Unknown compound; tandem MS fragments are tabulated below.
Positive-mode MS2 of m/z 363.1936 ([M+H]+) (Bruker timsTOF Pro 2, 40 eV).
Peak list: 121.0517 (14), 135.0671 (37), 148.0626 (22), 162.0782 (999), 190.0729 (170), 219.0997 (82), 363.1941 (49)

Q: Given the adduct [M+H]+, what is the neutral mass? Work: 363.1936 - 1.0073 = 362.1863 Da.
My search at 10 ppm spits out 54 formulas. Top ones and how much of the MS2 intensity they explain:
C17H23FN6O2 -0.9 ppm, 100%
C20H22N6O +2.2 ppm, 100%
C18H27N4O2P -2.3 ppm, 100%
C16H27FN2O6 +2.8 ppm, 100%
C19H26N2O5 +5.9 ppm, 100%
Fragment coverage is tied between C20H22N6O and C19H26N2O5; the assignment is C20H22N6O (+2.2 ppm, RDBE 13).
Reading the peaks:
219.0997 C9H11N6O+, loss of C11H12
190.0729 C8H8N5O+, loss of C12H15N
162.0782 C7H8N5+, loss of C13H15NO
The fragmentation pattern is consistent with c1(N(C)CC(=O)N2CC=C(c3ccccc3C)CC2)ncnc2nc[nH]c12, formula C20H22N6O.
